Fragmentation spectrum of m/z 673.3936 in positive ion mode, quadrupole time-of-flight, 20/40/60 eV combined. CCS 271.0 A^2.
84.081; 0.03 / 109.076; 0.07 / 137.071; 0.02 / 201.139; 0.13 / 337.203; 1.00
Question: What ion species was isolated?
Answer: [2M+H]+
Question: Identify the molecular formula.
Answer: C20H24N4O
Question: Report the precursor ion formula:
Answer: C40H49N8O2+
Question: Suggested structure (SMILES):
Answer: [nH]1nc(C)c(CC(=O)N2CCC(c3c[nH]c4ccccc34)CC2)c1C
Question: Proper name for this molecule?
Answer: 2-(3,5-dimethyl-1H-pyrazol-4-yl)-1-[4-(1H-indol-3-yl)piperidin-1-yl]ethan-1-one
